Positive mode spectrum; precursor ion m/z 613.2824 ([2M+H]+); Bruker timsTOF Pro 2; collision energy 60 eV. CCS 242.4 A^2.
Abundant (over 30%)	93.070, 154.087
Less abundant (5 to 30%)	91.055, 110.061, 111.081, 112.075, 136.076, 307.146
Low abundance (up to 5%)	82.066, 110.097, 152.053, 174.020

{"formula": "C16H19FN2O3", "groups": "amide, alcohol, benzene ring, piperidine, pyrrolidine, aryl fluoride", "smiles": "Cc1cccc(NC(=O)C(=O)N2C3CCC2CC(O)C3)c1F"}
